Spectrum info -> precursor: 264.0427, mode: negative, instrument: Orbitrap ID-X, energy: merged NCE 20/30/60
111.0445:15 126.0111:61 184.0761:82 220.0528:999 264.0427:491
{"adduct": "[M-H]-", "candidate_formulas": "C9H10F3N3OS (+1.2 ppm), C12H12NO4P (-1.6 ppm), C13H12ClNO3 (-2.2 ppm), C14H7N3O3 (+4.7 ppm), C12H4FN7 (-4.7 ppm); 16 CHNOPSFCl formulas within 5 ppm", "formula": "C13H12ClNO3", "fragments": "220.0528 C12H11ClNO-, 184.0761 C12H10NO-, 126.0111 C6H5ClN-", "groups": "carboxylic acid, amide, benzene ring, aryl chloride", "smiles": "O=C(O)c1cc(Cl)cc(NC(=O)C2CC=CC2)c1"}
